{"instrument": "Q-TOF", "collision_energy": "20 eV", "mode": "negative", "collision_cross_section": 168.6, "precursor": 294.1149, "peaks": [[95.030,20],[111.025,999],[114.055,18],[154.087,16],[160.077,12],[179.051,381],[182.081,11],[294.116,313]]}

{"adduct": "[M-H]-", "formula": "C15H18FNO4", "fragments": "179.051 C10H8FO2-, 111.025 C6H4FO-", "smiles": "CCC(Oc1ccccc1F)C(=O)N1CCCC1C(=O)O", "name": "1-[2-(2-fluorophenoxy)butanoyl]pyrrolidine-2-carboxylic acid"}
